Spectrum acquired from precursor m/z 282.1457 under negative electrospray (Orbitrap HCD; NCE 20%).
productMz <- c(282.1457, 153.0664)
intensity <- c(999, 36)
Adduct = [M-H]-
Candidate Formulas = C11H23F2N3OS (0.0 ppm), C13H21N3O4 (-0.8 ppm), C13H27ClFNS (-2.5 ppm); 6 CHNOPSFCl formulas within 5 ppm
Formula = C13H21N3O4
Fragments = 153.0664 C7H9N2O2-
Smiles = C1CCCC12NC(=O)N(CCCNC(=O)COC)C2=O
